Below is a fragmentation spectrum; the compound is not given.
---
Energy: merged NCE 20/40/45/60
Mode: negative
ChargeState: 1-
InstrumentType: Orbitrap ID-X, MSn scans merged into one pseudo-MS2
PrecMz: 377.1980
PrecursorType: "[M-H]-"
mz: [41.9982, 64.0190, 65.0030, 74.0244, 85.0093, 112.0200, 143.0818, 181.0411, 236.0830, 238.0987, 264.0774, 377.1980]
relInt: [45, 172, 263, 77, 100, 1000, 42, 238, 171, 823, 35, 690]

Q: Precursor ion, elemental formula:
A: C19H26FN4O3-
Q: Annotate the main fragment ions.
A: 112.0200 C5H3FNO-, 65.0030 C4HO-, 64.0190 C4H2N-, 41.9982 CNO-
Q: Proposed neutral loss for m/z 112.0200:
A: C14H23N3O2
Q: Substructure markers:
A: 41.9982 = cyanate
Q: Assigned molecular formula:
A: C19H27FN4O3
Q: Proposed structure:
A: CC1CCC(NC(=O)CN2CCN(C(=O)c3cc(F)c[nH]c3=O)CC2)CC1
Q: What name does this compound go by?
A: 2-[4-(5-fluoro-2-hydroxypyridine-3-carbonyl)piperazin-1-yl]-N-(4-methylcyclohexyl)acetamide
